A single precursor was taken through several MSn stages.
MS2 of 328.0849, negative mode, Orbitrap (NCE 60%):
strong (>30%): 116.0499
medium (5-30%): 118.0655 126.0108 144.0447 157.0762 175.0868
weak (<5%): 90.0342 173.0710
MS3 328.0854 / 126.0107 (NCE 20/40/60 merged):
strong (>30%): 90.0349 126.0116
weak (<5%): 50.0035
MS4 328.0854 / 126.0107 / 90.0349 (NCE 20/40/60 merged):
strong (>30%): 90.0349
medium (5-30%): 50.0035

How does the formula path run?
C17H15ClN3O2-, minus C11H10N2O2 gives C6H5ClN-, minus ClH gives C6H4N-
{"adduct": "[M-H]-", "formula": "C17H16ClN3O2", "smiles": "CNC(=O)C1Cc2ccccc2N1C(=O)Nc1ccccc1Cl"}
